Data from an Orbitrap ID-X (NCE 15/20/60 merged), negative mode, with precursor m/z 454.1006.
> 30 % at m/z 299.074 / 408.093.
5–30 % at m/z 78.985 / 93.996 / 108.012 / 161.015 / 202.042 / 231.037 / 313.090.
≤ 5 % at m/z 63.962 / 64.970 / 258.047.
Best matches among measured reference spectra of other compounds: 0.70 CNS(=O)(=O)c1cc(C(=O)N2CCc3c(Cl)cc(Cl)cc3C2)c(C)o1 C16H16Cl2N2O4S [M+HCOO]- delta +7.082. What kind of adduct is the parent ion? [M+HCOO]-. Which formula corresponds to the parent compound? C17H17F2N5O3S. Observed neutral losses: CH2O2 (formic acid from the adduct) to 408.093. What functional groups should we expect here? amide, sulfonamide, guanidine, benzene ring, pyridine, aryl fluoride. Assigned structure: CN1C(N)=NC(C)(c2cc(NC(=O)c3ccc(F)cn3)ccc2F)CS1(=O)=O. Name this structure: Verubecestat.
